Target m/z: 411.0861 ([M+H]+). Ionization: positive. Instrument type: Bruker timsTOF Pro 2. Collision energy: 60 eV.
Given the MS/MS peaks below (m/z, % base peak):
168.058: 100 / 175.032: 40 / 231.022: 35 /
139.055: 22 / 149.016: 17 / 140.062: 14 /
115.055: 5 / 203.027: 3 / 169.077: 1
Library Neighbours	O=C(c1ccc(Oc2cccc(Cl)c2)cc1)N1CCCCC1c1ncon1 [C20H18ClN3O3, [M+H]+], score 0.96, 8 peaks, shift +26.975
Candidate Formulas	C19H7FN10O (0.0 ppm), C20H15ClN4O4 (+1.6 ppm), C20H16Cl2N6 (-6.2 ppm), C14H19F5O6S (-8.4 ppm), C22H18O6S (-8.7 ppm); 253 CHNOPSFCl formulas within 10 ppm
Formula	C20H15ClN4O4
Precursor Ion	C20H16ClN4O4+
Groups	benzene ring, pyrimidine, aryl chloride
Smiles	Cc1c(-c2noc(-c3ccc(Oc4ccccc4Cl)cc3)n2)c(=O)[nH]c(=O)n1C
